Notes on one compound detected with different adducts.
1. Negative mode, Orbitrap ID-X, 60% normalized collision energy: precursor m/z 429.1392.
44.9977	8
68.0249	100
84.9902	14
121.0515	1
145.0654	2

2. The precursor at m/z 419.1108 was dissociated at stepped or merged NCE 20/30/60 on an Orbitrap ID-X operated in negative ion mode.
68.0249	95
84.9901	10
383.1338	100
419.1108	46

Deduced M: 384.1410 from 429.1392 as [M+HCOO]-, 384.1414 from 419.1108 as [M+Cl]-.
Formula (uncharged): C17H19F3N4O3. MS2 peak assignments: from the [M+HCOO]- precursor, 84.9902 CF3O-, 68.0249 C2H2N3-. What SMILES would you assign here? O=C(CCn1ccnn1)NC1(c2cccc(OC(F)(F)F)c2)CCOCC1.
